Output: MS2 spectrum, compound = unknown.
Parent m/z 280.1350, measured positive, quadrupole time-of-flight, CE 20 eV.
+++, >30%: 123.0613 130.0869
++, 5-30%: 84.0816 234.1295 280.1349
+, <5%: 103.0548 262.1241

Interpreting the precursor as [M+H]+ gives M = 280.1350 - 1.0073, i.e. 279.1277 Da.
Accurate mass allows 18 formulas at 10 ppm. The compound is C15H18FNO3 (+2.3 ppm, 7 rings plus double bonds).
Here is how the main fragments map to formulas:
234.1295 C14H17FNO+, loss of formic acid (or H2O + CO) (CH2O2)
130.0869 C6H12NO2+, loss of C9H7FO
123.0613 C8H8F+, loss of C7H11NO3
84.0816 C5H10N+, loss of C10H9FO3; tetrahydropyridinium (piperidine type)
Which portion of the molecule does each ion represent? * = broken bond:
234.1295 *C1CCCCN1C(=O)C(C)c1ccccc1F
130.0869 *N1CCCCC1C(=O)O
123.0613 *C(C)c1ccccc1F
84.0816 *C1CCCCN1*
Spectrum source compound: C1CCCC(C(=O)O)N1C(=O)C(C)c1ccccc1F, C15H18FNO3.
